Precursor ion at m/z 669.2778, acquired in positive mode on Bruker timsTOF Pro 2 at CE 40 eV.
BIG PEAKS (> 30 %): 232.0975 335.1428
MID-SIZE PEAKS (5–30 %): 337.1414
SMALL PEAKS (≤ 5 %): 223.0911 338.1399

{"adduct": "[2M+H]+", "formula": "C17H22N2O3S", "fragments": "232.0975 C13H14NO3+; 223.0911 C11H15N2OS+", "rdbe": "8", "smiles": "O=C(Nc1cccc(C(=O)N2CCSCC2)c1)C1CCOCC1"}
